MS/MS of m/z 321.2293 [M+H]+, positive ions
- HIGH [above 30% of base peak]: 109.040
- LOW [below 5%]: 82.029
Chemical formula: C17H28N4O2. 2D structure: Cc1nn(C(C)(C)C)cc1C(=O)N1CCC2OCCN(C)C2C1. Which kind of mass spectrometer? Bruker timsTOF Pro 2. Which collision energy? 60 eV. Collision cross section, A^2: 187.9.
